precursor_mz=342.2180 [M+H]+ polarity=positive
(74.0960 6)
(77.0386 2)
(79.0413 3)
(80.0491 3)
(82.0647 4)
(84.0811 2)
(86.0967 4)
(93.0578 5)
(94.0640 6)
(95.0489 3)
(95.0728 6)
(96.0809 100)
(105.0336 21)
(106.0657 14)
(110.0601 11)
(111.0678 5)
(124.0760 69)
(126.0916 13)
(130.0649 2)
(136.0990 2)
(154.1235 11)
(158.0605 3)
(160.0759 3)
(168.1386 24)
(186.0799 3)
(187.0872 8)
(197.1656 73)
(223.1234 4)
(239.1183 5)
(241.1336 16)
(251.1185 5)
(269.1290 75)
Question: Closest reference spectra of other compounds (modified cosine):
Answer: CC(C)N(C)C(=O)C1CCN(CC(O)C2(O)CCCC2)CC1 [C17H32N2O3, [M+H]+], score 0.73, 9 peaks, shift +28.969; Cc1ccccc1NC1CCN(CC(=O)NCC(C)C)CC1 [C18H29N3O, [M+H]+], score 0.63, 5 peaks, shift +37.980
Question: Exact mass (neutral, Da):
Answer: 341.2103
Question: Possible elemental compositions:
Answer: C20H27N3O2 (+1.2 ppm), C10H25F2N9O2 (+2.3 ppm), C13H24FN9O (+5.7 ppm); 28 CHNOPSFCl formulas within 10 ppm
Question: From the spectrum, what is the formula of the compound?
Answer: C20H27N3O2
Question: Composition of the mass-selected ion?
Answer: C20H28N3O2+
Question: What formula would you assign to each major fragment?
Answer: 269.1290 C16H17N2O2+; 197.1656 C11H21N2O+; 168.1386 C10H18NO+; 124.0760 C7H10NO+; 96.0809 C6H10N+
Question: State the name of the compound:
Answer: N,N-diethyl-1-[(5-phenyl-1,2-oxazol-3-yl)methyl]piperidine-4-carboxamide
Question: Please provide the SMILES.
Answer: CCN(CC)C(=O)C1CCN(Cc2cc(-c3ccccc3)on2)CC1
Question: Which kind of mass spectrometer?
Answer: Bruker timsTOF Pro 2
Question: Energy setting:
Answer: 40 eV
Question: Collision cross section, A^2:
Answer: 188.6
